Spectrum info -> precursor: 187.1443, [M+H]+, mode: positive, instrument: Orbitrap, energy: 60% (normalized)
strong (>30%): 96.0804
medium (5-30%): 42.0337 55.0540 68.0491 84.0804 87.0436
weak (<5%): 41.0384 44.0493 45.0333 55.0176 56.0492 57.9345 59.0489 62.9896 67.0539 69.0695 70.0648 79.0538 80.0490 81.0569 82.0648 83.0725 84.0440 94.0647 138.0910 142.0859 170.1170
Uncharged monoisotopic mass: 186.1368
PRECURSOR_FORMULA: C9H19N2O2+
Which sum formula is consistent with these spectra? C9H18N2O2
RDB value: 2
Functional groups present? ester; methoxy; primary amine; tertiary amine; piperidine
What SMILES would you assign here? COC(=O)CCN1CCCC(N)C1
